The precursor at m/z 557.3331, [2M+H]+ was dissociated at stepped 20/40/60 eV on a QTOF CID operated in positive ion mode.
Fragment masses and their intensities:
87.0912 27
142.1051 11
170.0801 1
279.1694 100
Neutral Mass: 278.1630
Formula: C15H22N2O3
Fragments: 279.1694 C15H23N2O3+, 87.0912 C4H11N2+
Smiles: COc1cc(C)ccc1OCCC(=O)N1CCC(N)C1
Name: 1-[(3R)-3-aminopyrrolidin-1-yl]-3-(2-methoxy-4-methylphenoxy)propan-1-one
